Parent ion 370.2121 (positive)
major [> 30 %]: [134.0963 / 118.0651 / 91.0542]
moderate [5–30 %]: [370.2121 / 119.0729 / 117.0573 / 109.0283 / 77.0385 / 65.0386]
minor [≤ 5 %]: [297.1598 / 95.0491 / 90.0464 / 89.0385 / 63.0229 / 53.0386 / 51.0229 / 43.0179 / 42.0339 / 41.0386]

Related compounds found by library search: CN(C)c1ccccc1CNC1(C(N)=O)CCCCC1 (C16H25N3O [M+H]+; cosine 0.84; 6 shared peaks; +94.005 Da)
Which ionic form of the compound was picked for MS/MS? [M+H]+
Monoisotopic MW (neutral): 369.2052
Candidate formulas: C13H31N5O5S (+0.6 ppm), C21H27N3O3 (-1.1 ppm), C15H28N7O2P (+1.7 ppm), C16H27F4N3O2 (+2.4 ppm), C14H27N9OS (-3.0 ppm); 21 CHNOPSFCl formulas within 5 ppm
Write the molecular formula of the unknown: C21H27N3O3
For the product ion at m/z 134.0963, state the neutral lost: C12H16N2O3
Indicative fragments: 91.0542 = benzyl/tropylium; 77.0385 = phenyl
Write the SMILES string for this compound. Cc1occc1C(=O)NC1CCN(C(=O)C(c2ccccc2)N(C)C)CC1
Instrument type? Orbitrap ID-X, MSn scans merged into one pseudo-MS2
Energy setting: merged NCE 20/30/40/60
